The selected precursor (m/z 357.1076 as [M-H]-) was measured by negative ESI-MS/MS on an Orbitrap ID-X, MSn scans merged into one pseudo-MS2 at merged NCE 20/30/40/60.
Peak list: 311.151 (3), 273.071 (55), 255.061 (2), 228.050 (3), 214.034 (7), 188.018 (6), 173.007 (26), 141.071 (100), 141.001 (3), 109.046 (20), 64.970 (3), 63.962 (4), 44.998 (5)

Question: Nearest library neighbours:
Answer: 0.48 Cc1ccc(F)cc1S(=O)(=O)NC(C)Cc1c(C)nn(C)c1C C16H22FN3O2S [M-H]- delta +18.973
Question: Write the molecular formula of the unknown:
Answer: C22H18N2OS
Question: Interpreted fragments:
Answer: 214.034 C12H8NOS-
Question: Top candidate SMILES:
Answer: O=C(Cc1cccc2ccccc12)NCc1cncc(-c2ccsc2)c1
